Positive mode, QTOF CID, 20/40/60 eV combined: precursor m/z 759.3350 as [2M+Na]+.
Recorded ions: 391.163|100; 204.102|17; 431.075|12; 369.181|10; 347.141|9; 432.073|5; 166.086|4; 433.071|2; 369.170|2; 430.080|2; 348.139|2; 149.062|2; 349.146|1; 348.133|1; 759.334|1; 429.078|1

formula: C21H24N2O4
fragments: 391.163 C21H24N2NaO4+, 204.102 C12H14NO2+, 166.086 C9H12NO2+
smiles: CCOc1ccccc1C(=O)NC(C)c1ccc2c(c1)OC(CC)C(=O)N2
name: 2-ethoxy-N-[1-(2-ethyl-3-oxo-3,4-dihydro-2H-1,4-benzoxazin-7-yl)ethyl]benzamide
